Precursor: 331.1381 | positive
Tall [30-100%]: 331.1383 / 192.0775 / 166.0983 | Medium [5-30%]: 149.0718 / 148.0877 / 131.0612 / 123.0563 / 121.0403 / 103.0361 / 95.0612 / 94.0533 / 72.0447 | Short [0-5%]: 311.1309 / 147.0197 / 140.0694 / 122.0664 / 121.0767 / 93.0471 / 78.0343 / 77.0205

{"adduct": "[M+H]+", "candidate_formulas": "C14H17F3N4O2 (+1.4 ppm), C16H18N4O4 (-6.0 ppm), C15H26Cl2F2O (-6.2 ppm); 58 CHNOPSFCl formulas within 10 ppm", "formula": "C14H17F3N4O2", "fragments": "192.0775 C9H10N3O2+, 140.0694 C5H9F3N+, 103.0361 C5H5F2+, 78.0343 C5H4N+, 72.0447 C3H6NO+", "rdbe": "7", "smiles": "CN(C)C(=O)c1ccnc(NC(=O)NCC2CC2C(F)(F)F)c1", "name": "rac-N,N-dimethyl-2-[({[(1R,2R)-2-(trifluoromethyl)cyclopropyl]methyl}carbamoyl)amino]pyridine-4-carboxamide", "instrument": "Bruker timsTOF Pro 2", "collision_energy": "20/40/60 eV combined", "ccs": "181.5"}
